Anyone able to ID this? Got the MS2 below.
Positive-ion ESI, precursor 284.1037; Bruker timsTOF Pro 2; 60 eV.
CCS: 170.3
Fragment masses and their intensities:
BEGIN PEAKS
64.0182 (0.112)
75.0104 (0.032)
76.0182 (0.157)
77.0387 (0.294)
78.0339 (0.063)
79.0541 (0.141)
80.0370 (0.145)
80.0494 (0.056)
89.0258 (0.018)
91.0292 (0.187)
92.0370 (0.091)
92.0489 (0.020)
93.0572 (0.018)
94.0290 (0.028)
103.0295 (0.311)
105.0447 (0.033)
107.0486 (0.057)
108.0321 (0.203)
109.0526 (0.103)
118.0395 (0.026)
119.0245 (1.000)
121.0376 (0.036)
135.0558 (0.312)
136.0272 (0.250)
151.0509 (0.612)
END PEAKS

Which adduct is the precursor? [M+H]+. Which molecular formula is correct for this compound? C15H13N3O3. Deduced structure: COc1cc(-c2noc(C3CC3c3ccco3)n2)ccn1.
